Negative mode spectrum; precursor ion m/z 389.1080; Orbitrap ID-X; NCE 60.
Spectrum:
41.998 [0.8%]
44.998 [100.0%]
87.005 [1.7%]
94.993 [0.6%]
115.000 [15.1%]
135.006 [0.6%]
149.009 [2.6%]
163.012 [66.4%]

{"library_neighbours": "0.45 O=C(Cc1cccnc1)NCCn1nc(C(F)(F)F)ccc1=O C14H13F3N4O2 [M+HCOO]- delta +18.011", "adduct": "[M+HCOO]-", "candidate_formulas": "C14H15F3N4O3 (+0.5 ppm), C12H17F5N4S (+1.1 ppm), C13H26Cl2N2O2S (+1.7 ppm), C8H16F3N8O2P (+3.5 ppm); 42 CHNOPSFCl formulas within 5 ppm", "formula": "C14H15F3N4O3", "smiles": "Cc1noc(C)c1CC(=O)NCCn1nc(C(F)(F)F)ccc1=O"}
